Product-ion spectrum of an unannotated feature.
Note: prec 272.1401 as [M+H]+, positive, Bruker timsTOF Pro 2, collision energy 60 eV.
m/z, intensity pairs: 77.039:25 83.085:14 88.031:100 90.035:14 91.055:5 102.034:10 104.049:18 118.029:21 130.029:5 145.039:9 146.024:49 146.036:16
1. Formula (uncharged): C15H17N3O2
2. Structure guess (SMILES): c1cc(-c2noc(CC3CCCC3)n2)ccc1C(N)=O
3. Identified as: 4-[5-(cyclopentylmethyl)-1,2,4-oxadiazol-3-yl]benzamide
